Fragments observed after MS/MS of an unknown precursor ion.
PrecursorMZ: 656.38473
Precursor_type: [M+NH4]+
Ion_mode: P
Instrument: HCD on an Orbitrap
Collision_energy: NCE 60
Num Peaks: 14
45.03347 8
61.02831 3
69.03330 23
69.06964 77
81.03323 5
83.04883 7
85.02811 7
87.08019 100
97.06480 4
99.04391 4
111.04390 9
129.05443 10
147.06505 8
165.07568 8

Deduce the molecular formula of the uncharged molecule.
C30H54O14
Translate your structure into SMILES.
CCC(C)C(O)C(=O)OC(C(=O)OC(C(=O)OC(C(=O)OCC(O)C(O)C(O)C(O)CO)C(C)CC)C(C)CC)C(C)CC
